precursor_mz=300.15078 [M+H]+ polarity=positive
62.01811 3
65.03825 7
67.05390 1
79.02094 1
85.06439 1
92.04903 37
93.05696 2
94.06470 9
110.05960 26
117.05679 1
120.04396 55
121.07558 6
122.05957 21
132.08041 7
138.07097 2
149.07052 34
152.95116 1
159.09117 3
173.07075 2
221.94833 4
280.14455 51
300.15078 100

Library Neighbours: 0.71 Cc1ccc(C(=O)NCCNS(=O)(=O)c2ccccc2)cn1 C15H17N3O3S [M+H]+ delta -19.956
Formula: C17H18FN3O
Precursor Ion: C17H19FN3O+
Smiles: Cc1ccc(C(=O)N2CCC(F)(c3cccnc3)CC2)cn1
Instrument: Orbitrap ID-X
Collision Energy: merged NCE 15/20/30/60
